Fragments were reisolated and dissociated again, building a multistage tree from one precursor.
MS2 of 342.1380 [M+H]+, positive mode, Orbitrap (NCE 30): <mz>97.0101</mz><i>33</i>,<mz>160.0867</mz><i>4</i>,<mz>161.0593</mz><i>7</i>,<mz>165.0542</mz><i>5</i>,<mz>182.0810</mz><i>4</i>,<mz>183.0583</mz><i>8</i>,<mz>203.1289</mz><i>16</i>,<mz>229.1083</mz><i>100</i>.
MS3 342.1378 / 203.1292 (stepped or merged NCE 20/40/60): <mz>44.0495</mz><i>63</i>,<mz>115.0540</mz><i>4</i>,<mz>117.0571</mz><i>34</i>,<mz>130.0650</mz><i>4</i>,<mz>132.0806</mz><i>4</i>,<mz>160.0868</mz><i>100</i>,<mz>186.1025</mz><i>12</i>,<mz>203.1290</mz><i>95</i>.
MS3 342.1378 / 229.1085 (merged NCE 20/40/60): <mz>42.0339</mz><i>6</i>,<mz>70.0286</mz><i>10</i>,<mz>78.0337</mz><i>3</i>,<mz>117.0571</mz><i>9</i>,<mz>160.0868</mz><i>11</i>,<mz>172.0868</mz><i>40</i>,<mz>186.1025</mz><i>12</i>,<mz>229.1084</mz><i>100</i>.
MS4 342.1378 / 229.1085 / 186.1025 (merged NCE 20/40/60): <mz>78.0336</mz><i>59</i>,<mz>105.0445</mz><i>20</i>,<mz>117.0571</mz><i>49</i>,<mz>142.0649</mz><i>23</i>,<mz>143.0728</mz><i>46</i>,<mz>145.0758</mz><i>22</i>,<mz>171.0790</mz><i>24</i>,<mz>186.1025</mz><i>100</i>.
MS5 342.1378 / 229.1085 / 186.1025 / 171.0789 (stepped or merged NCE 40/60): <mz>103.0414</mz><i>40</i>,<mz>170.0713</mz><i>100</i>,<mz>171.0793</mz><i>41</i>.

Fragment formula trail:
C17H20N5OS+, minus C6H5NOS gives C11H15N4+
C17H20N5OS+, minus C5H7NS gives C12H13N4O+, minus CHNO gives C11H12N3+, minus CH3 gives C10H9N3+
1. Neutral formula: C17H19N5OS
2. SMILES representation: Cc1cc(-c2cccnc2)nn1CCNC(=O)NCc1cccs1
